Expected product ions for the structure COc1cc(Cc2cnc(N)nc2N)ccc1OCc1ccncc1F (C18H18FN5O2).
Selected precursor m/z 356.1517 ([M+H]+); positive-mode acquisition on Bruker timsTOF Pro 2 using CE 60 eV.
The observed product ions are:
ABUNDANT, 30-100%: 123.0669 [C5H7N4+], 245.1033 [C12H13N4O2+]. LESS ABUNDANT, 5-30%: 81.0442, 111.0483 [C6H6FN+], 143.0619, 185.0812 [C10H9N4+], 217.1130.
Ion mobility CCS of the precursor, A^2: 175.0
